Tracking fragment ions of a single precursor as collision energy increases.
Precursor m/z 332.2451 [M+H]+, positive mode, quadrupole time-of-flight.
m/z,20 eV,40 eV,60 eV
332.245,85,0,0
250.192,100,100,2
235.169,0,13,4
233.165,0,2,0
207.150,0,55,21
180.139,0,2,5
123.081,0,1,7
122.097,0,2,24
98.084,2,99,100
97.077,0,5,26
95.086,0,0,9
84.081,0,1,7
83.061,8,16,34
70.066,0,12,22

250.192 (C14H24N3O+) is most intense at low collision energy but is overtaken by 98.084 (C5H10N2+) at high collision energy.
What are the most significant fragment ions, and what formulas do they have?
250.192 C14H24N3O+; 235.169 C13H21N3O+; 207.150 C12H19N2O+; 122.097 C8H12N+; 98.084 C5H10N2+; 97.077 C5H9N2+; 83.061 C4H7N2+; 70.066 C4H8N+
MolecularFormula:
C18H29N5O
Translate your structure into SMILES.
CN1CCN(CCCC2(C#N)CCOCC2)CC1c1nccn1C
